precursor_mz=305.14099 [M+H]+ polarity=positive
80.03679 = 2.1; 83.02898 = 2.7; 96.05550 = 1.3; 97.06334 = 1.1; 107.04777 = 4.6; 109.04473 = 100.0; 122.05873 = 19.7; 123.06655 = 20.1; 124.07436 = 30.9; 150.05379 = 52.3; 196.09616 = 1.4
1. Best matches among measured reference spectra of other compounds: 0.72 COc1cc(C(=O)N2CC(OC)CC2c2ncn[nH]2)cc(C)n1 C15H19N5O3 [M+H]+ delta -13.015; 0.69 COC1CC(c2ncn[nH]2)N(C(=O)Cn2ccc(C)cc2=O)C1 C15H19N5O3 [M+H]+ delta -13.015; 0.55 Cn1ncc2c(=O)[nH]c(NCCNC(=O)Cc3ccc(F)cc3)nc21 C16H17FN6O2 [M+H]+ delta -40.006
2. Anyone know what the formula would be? C15H17FN4O2
3. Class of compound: Benzene and substituted derivatives / Benzylamines
4. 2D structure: CCOC(=O)Nc1ccc(NCc2ccc(F)cc2)nc1N
5. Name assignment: Flupirtine
6. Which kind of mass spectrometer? Orbitrap ID-X
7. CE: NCE 60%
